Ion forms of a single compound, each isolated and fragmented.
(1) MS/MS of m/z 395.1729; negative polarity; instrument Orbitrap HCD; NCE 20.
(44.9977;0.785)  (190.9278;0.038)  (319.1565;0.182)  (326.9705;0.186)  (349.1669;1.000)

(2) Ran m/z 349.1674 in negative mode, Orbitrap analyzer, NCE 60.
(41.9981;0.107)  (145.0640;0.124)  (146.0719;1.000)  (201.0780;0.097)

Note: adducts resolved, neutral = 350.1747 from 395.1729 as [M+HCOO]-; 350.1747 from 349.1674 as [M-H]-.
Neutral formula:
C20H22N4O2
What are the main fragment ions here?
from the [M-H]- precursor, 201.0780 C10H9N4O-; 146.0719 C8H8N3-; 145.0640 C8H7N3-; 41.9981 CNO-
SMILES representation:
C1(CO)(c2ccccc2)CCN(C(=O)c2cc(C)nc3n[nH]c(C)c23)C1
